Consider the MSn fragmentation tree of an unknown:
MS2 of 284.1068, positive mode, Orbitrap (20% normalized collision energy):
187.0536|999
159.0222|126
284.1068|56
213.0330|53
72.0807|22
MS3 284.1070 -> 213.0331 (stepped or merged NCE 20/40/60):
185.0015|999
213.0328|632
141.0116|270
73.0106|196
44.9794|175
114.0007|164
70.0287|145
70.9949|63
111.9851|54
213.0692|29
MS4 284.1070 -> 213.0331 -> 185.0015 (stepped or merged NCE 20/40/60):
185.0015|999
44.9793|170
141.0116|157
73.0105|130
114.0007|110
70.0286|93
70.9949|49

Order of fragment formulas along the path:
C12H18N3O3S+ -(C4H9N)-> C8H9N2O3S+ -(C2H4)-> C6H5N2O3S+
How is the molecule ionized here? [M+H]+. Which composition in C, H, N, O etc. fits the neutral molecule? C12H17N3O3S. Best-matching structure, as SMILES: CCOC(=O)c1sc(NC(=O)NCC2CC2)nc1C.
